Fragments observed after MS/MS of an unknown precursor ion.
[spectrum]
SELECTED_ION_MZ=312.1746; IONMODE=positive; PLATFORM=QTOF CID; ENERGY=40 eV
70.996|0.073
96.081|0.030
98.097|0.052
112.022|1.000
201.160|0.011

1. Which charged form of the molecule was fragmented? [M+H]+
2. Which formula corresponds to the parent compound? C15H25N3O2S
3. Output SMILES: N(C(=O)COCC)C1CCN(Cc2cnc(C)s2)CC1C
4. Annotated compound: 2-ethoxy-N-{3-methyl-1-[(2-methyl-1,3-thiazol-5-yl)methyl]piperidin-4-yl}acetamide
